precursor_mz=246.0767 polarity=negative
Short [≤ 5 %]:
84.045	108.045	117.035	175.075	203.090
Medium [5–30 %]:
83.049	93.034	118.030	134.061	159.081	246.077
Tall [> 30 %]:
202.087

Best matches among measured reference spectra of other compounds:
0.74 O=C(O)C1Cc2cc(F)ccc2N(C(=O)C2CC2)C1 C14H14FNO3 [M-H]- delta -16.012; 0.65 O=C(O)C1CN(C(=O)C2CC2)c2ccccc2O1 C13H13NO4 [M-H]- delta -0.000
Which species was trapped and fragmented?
[M-H]-
Possible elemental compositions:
C11H15F2NOS (-1.1 ppm), C13H13NO4 (-1.9 ppm), C8H16F3NO2S (-5.7 ppm); 12 CHNOPSFCl formulas within 10 ppm
Q: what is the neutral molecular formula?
C13H13NO4
Unsaturation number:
8
Proposed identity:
1-[(2,3-dihydro-1-benzofuran-3-yl)carbamoyl]cyclopropane-1-carboxylic acid
SMILES:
OC(=O)C1(C(=O)NC2COc3ccccc32)CC1
Instrument:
Bruker timsTOF Pro 2
Energy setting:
20 eV
CCS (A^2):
158.7
